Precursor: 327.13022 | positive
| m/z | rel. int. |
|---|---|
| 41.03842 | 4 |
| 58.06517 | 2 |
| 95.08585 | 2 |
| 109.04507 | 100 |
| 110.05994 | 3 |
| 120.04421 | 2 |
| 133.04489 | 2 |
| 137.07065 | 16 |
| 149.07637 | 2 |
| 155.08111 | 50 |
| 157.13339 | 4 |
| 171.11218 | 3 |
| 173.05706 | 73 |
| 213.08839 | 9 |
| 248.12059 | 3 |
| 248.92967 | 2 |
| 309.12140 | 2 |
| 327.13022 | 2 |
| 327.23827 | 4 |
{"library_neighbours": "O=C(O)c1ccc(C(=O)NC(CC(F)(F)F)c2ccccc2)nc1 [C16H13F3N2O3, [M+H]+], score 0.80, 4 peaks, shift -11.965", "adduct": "[M+H]+", "formula": "C16H17F3N2O2", "precursor_ion": "C16H18F3N2O2+", "fragments": "173.05706 C9H8F3+, 155.08111 C7H11N2O2+, 137.07065 C7H9N2O+, 110.05994 C6H8NO+, 41.03842 C3H5+", "groups": "amide; benzene ring; trifluoromethyl", "smiles": "O=C(NC(CC(F)(F)F)c1ccccc1)C1CC(C2CC2)=NO1", "instrument": "Orbitrap ID-X", "collision_energy": "merged NCE 15/20/60"}
